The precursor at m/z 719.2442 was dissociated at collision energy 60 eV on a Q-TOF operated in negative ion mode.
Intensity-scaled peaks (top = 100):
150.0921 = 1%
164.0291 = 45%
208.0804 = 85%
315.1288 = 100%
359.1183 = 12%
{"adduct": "[2M-H]-", "formula": "C17H20N4O3S", "fragments": "359.1183 C17H19N4O3S-; 315.1288 C16H19N4OS-; 164.0291 C7H6N3S-", "rdbe": "10", "groups": "carboxylic acid; amide; pyrrolidine; pyrazole; thiazole", "smiles": "Cn1cc(-c2ncc(C(=O)N3C(C(=O)O)CC4CCCCC43)s2)cn1"}
